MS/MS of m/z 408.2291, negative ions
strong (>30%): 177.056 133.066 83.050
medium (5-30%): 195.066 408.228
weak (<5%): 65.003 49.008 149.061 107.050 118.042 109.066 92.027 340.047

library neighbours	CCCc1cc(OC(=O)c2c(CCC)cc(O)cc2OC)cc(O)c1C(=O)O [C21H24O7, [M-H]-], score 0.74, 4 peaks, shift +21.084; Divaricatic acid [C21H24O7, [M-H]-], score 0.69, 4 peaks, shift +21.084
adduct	[M-H]-
formula	C24H31N3O3
precursor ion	C24H30N3O3-
fragments	177.056 C10H9O3-; 133.066 C9H9O-; 83.050 C5H7O-
smiles	CC(C)c1cc(C(=O)N2Cc3ccc(CN4CCN(C)CC4)cc3C2)c(O)cc1O
name	Onalespib
instrument	Orbitrap ID-X, MSn scans merged into one pseudo-MS2
collision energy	NCE 20/30/40/60 merged
